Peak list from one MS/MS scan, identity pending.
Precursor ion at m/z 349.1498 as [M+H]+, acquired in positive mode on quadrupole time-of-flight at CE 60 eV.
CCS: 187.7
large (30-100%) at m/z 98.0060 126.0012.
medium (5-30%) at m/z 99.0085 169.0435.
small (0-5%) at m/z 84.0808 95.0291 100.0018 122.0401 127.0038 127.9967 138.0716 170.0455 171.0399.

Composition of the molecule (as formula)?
C17H21FN4OS
Write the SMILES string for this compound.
Cc1ncc(C(=O)NCCN2CCN(c3ccc(F)cc3)CC2)s1
